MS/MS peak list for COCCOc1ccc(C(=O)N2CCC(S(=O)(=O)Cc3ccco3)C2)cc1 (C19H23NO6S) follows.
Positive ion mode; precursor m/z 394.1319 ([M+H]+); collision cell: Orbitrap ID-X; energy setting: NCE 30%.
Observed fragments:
mz = np.array([179.0703,81.0332,121.0282,59.0489])
I = np.array([999,228,216,41])
ann = ["C10H11O3+","C5H5O+","C7H5O2+","C3H7O+"]
